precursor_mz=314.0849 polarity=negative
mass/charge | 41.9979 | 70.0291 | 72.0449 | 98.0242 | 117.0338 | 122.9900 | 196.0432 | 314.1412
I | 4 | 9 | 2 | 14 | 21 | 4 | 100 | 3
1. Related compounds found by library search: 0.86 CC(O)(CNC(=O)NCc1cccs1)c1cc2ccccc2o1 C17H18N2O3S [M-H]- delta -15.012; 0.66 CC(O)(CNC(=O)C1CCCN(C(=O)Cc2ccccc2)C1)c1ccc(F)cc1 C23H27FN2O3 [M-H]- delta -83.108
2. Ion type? [M-H]-
3. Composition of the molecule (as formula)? C17H17NO3S
4. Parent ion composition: C17H16NO3S-
5. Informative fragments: 41.9979 = cyanate
6. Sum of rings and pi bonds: 10
7. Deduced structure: CC(O)(CNC(=O)Cc1ccsc1)c1cc2ccccc2o1
8. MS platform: Orbitrap ID-X
9. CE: merged NCE 15/20/60
